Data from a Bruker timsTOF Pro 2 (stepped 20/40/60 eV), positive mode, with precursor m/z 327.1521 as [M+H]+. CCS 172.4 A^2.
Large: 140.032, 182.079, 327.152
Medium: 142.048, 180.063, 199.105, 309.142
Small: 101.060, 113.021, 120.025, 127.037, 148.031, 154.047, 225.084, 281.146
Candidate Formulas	C16H20F2N2O3 (+1.9 ppm), C11H20F6N2O2 (+5.9 ppm), C11H23FN4O4S (+7.4 ppm), C15H22N2O6 (-9.1 ppm); 42 CHNOPSFCl formulas within 10 ppm
Formula	C16H20F2N2O3
Precursor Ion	C16H21F2N2O3+
Rdbe	7
Smiles	CC(C)(CC(=O)NC1CCN(c2ccc(F)cc2F)C1)C(=O)O
